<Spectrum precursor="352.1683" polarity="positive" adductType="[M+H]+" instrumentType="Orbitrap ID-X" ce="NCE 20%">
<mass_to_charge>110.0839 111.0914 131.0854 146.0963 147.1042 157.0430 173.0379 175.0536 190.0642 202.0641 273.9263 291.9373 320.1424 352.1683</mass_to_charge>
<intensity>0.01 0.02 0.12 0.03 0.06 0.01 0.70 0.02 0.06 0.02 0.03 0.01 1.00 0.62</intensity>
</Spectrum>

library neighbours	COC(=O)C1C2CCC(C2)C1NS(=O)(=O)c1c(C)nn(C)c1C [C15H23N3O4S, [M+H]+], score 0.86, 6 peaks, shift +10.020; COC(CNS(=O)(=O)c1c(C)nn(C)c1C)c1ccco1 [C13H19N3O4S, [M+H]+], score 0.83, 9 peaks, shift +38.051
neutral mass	351.1617
candidate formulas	C12H26ClN7OS (+0.6 ppm), C17H25N3O3S (-1.8 ppm), C11H24F3N3O6 (-2.0 ppm), C10H22FN9O2S (+2.6 ppm); 23 CHNOPSFCl formulas within 5 ppm
formula	C17H25N3O3S
precursor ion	C17H26N3O3S+
smiles	CCC(CNS(=O)(=O)c1c(C)nn(C)c1C)(OC)c1ccccc1
